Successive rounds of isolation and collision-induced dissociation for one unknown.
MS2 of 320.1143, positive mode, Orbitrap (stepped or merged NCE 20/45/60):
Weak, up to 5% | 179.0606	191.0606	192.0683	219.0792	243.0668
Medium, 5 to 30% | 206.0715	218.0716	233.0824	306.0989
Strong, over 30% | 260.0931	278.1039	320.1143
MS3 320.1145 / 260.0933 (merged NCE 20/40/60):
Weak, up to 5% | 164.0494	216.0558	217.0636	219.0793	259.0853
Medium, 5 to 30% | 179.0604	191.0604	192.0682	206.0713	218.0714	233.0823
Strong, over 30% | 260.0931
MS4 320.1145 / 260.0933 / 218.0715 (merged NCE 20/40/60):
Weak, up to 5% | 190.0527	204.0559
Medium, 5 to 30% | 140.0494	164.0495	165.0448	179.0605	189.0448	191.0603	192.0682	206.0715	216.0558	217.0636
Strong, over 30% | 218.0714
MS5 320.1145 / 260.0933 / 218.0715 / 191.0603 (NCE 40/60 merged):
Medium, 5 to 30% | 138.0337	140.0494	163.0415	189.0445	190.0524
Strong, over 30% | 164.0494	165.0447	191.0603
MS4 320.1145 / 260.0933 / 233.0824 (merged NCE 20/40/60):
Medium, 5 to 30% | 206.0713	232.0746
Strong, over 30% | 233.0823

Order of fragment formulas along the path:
C17H14N5O2+, minus C2H4O2 gives C15H10N5+, minus CH2N2 gives C14H8N3+, minus CHN gives C13H7N2+
C17H14N5O2+, minus C2H4O2 gives C15H10N5+, minus CHN gives C14H9N4+
Question: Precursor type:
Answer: [M+H]+
Question: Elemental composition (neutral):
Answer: C17H13N5O2
Question: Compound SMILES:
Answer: COC(=O)c1cc2c([nH]c3ccccc32)c(-c2ccnc(N)n2)n1
